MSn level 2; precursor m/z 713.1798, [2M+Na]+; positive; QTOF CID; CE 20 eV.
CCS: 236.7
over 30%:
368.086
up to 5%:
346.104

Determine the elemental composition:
C17H16FN3O2S
